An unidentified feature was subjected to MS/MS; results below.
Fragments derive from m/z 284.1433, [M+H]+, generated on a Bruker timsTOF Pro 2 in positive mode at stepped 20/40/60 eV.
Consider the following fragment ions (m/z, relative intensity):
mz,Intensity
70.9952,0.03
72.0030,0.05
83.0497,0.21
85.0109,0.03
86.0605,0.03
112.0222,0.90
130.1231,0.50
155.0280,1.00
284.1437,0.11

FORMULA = C13H21N3O2S
GROUPS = urea; thiazole
SMILES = CCN(CC1CCOC1)C(=O)NCc1nc(C)cs1
